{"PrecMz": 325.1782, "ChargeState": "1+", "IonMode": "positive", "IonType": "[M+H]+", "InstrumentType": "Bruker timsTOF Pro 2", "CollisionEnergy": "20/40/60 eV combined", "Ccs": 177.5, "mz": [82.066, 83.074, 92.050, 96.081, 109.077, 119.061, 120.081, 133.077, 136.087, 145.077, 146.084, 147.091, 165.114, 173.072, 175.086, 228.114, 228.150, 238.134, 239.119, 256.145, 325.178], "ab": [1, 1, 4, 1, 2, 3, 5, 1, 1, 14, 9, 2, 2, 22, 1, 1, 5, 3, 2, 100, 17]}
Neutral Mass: 324.1699
Formula: C17H20N6O
Rdbe: 11
Groups: tertiary amine; pyridine; piperidine; pyrimidine
Smiles: Cc1ccc2nc(CN3CCCCC3c3nnc[nH]3)cc(=O)n2c1
